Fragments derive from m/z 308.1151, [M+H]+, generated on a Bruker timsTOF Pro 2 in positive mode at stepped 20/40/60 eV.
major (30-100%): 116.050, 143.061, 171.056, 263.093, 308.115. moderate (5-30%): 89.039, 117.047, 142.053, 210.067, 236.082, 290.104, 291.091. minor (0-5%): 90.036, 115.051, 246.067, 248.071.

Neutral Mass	307.1069
Precursor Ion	C16H14N5O2+
Fragments	263.093 C15H11N4O+, 171.056 C10H7N2O+, 143.061 C9H7N2+
Formula	C16H13N5O2
Rdbe	13
Smiles	NC(=O)c1cccc(NC(=O)c2cccc(-n3cccn3)c2)n1
